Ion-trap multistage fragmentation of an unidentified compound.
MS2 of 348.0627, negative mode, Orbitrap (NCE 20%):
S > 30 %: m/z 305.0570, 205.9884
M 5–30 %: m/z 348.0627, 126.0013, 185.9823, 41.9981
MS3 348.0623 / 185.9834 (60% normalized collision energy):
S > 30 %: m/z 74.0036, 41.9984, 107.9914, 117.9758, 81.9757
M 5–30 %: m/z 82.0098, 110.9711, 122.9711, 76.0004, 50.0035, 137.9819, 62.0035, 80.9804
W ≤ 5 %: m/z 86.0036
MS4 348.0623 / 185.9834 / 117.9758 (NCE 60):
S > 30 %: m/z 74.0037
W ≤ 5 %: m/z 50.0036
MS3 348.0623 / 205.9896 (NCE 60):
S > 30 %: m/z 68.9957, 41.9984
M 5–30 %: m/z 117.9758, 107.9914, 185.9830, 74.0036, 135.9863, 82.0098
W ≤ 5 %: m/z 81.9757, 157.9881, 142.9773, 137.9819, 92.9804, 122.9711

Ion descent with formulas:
C13H13F3N3O3S-, minus C6H11FN2O2 gives C7H2F2NOS-
C13H13F3N3O3S-, minus C6H10N2O2 gives C7H3F3NOS-
Question: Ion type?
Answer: [M-H]-
Question: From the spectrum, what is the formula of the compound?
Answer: C13H14F3N3O3S
Question: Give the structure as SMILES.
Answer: N1C(=O)N(CC(C)C)C(=O)C1(NC(=O)c1cccs1)C(F)(F)F
Question: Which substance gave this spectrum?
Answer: N-[1-(2-methylpropyl)-2,5-dioxo-4-(trifluoromethyl)imidazolidin-4-yl]thiophene-2-carboxamide
